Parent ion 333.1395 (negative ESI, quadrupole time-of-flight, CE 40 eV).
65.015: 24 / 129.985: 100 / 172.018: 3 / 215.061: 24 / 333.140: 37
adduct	[M-H]-
neutral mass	334.1463
candidate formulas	C14H16F2N8 (+0.5 ppm), C16H22N4O2S (+1.3 ppm), C11H25F3N4S2 (-1.5 ppm), C9H25ClFN6O2P (+5.6 ppm), C9H22F3N6O2P (-7.8 ppm); 53 CHNOPSFCl formulas within 10 ppm
formula	C16H22N4O2S
fragments	215.061 C7H11N4O2S-, 129.985 C3H2N2O2S-, 65.015 C3HN2-
smiles	Cc1cccc(CN2CCN(S(=O)(=O)c3cc[nH]n3)CC2)c1C
name	1-[(2,3-dimethylphenyl)methyl]-4-(1H-pyrazole-3-sulfonyl)piperazine
